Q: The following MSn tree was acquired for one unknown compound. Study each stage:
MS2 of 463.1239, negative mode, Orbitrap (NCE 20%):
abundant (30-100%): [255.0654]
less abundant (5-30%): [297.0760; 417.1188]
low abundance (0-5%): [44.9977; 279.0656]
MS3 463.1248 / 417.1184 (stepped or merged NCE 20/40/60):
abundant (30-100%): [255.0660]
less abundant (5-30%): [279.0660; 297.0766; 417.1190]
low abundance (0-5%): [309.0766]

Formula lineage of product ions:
C22H23O11-, minus CH2O2 gives C21H21O9-
adduct: [M+HCOO]-
formula: C21H22O9
class: Phenylpropanoids and polyketides > Flavonoids
np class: Shikimates and Phenylpropanoids; Flavonoids
smiles: O=C1CC(c2ccccc2)Oc2cc(OC3OC(CO)C(O)C(O)C3O)cc(O)c21
name: Pinocembrin-7-O-D-glucoside
